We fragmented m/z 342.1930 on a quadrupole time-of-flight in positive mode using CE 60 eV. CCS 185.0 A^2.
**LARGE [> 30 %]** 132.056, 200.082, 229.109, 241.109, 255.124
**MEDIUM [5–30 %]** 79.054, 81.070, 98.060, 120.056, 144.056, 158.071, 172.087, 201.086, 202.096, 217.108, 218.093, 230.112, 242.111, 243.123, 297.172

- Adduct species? [M+H]+
- Exact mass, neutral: 341.1852
- What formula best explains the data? C18H23N5O2
- Resolved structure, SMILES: c1(N2CC(C(N)=O)CCC2C)ccc(-c2nc(C)c(C)c(=O)[nH]2)cn1
